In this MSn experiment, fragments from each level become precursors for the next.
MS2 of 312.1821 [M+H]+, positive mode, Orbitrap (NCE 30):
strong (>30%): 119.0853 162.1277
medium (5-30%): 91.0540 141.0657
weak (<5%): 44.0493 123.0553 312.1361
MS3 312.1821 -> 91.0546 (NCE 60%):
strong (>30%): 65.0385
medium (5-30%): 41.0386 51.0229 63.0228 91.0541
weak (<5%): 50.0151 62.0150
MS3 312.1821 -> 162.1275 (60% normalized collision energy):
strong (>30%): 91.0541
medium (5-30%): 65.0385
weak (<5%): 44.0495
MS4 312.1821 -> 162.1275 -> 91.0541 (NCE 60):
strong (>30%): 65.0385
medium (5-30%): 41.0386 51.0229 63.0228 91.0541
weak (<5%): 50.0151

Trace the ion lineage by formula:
C17H22N5O+ -(C10H15N5O)-> C7H7+
C17H22N5O+ -(C6H6N4O)-> C11H16N+ -(C4H9N)-> C7H7+
Formula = C17H21N5O
Smiles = CC(CN(C)Cc1nnc2c(=O)n(C)ccn12)c1ccccc1
